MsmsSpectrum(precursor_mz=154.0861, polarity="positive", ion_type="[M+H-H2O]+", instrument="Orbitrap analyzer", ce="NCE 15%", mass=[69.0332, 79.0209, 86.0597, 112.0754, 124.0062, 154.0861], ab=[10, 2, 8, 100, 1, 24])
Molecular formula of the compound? C8H13NO3
Predicted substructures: carboxylic acid, lactam
Deduced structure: CC(CC(=O)O)N1CCCC1=O
